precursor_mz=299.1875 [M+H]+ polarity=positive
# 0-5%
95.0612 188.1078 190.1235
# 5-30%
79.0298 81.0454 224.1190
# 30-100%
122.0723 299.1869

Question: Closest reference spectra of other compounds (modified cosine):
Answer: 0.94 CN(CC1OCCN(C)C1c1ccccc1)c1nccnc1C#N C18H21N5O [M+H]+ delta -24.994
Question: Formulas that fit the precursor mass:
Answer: C9H24ClFN8 (+1.9 ppm), C15H27N2O2P (-2.7 ppm), C17H22N4O (+2.9 ppm), C13H27FO6 (+3.5 ppm); 16 CHNOPSFCl formulas within 10 ppm
Question: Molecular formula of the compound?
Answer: C17H22N4O
Question: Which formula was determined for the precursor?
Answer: C17H23N4O+
Question: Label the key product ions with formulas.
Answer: 224.1190 C14H14N3+; 190.1235 C12H16NO+; 122.0723 C6H8N3+; 81.0454 C4H5N2+; 79.0298 C4H3N2+
Question: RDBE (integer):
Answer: 9
Question: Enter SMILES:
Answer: CN(CC1OCCN(C)C1c1ccccc1)c1cnccn1
Question: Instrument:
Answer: Bruker timsTOF Pro 2
Question: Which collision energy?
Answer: stepped 20/40/60 eV
Question: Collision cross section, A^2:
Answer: 168.4
